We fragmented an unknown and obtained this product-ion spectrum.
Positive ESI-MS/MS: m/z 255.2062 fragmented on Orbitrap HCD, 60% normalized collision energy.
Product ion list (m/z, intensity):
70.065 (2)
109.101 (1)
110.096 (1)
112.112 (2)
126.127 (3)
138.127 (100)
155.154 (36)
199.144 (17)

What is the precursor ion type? [M+H]+
What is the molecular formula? C14H26N2O2
Putative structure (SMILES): CC(C)(C)OC(=O)N1CCC2(CCNCC2)CC1
